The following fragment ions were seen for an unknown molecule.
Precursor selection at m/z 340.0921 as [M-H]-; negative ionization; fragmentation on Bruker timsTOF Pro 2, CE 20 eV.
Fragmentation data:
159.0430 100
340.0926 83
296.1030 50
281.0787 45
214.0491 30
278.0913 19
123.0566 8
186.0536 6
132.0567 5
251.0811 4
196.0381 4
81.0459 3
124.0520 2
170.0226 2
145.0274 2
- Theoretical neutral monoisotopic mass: 341.0987
- Parent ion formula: C15H13F3N3O3-
- Assigned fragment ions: 296.1030 C14H13F3N3O-, 278.0913 C14H11F3N3-, 214.0491 C10H7F3NO-, 196.0381 C10H5F3N-, 186.0536 C9H7F3N-, 159.0430 C8H6F3-, 132.0567 C7H6N3-, 123.0566 C6H7N2O-
- Assign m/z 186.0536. C9H7F3N-
- What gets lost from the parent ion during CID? CO2 (carbon dioxide) to 296.1030
- What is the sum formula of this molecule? C15H14F3N3O3
- Unsaturation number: 9
- What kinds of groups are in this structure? carboxylic acid, amide, benzene ring, pyrazole, trifluoromethyl
- Which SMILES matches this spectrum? Cn1nccc1C(=O)N(CC(=O)O)Cc1ccc(C(F)(F)F)cc1
